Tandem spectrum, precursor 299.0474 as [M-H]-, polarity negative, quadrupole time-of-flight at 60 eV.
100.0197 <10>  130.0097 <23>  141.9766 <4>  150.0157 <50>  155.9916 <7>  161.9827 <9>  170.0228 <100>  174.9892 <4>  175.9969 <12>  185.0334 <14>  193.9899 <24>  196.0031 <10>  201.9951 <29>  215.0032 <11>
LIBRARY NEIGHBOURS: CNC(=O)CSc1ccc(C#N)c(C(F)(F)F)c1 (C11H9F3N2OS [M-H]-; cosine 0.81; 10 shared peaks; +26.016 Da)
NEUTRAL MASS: 300.0544
FORMULA: C13H11F3N2OS
SMILES: C=CCNC(=O)CSc1ccc(C#N)c(C(F)(F)F)c1
